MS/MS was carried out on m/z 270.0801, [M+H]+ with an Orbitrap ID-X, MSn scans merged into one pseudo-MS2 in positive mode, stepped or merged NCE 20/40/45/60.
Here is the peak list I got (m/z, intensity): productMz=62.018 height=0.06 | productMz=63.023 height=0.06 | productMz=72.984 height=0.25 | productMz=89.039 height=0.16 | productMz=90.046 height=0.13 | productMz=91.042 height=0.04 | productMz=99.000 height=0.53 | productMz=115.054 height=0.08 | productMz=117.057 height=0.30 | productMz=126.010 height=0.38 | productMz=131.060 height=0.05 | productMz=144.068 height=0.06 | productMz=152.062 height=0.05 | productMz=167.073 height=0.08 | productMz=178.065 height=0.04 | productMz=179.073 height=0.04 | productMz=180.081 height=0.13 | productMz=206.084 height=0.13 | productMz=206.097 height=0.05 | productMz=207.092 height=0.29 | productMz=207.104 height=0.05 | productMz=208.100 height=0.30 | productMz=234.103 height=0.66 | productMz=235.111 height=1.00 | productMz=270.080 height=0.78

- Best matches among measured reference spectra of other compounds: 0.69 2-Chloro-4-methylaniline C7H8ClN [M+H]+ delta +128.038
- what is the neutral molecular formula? C15H12ClN3
- Main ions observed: 235.111 C15H13N3+; 234.103 C15H12N3+; 126.010 C6H5ClN+
- Functional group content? aniline nitrogen; benzene ring; pyrazole; aryl chloride
- Compound: GKI-1
- Structure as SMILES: Clc1ccc(Nc2cccc(-c3cn[nH]c3)c2)cc1
